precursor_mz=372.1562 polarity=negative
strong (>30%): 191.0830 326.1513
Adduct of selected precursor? [M+HCOO]-. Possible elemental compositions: C18H21N3O3 (-0.9 ppm), C11H21N9OS (-3.0 ppm), C18H24ClF2N (+4.5 ppm), C16H20F3N3O (+6.6 ppm); 37 CHNOPSFCl formulas within 10 ppm. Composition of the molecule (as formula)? C18H21N3O3. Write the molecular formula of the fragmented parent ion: C19H22N3O5-. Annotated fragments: 326.1513 C18H20N3O3-; 191.0830 C10H11N2O2-. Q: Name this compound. N-[3-hydroxy-2-(pyridin-3-yl)propyl]-4-methyl-3,4-dihydro-2H-1,4-benzoxazine-6-carboxamide. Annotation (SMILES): CN1CCOc2ccc(C(=O)NCC(CO)c3cccnc3)cc21. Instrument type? Bruker timsTOF Pro 2. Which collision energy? 20/40/60 eV combined. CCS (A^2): 191.4.
